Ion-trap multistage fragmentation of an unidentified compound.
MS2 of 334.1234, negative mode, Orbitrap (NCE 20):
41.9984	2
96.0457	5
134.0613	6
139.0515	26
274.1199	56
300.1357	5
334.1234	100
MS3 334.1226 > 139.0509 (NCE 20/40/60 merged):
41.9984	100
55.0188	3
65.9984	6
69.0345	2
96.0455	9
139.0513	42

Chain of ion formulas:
C16H20N3O3S- -(C10H13NOS)-> C6H7N2O2-
{"adduct": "[M-H]-", "formula": "C16H21N3O3S", "smiles": "c1(C(CNC(=O)c2c(C)noc2C)N2CCSCC2)ccoc1"}
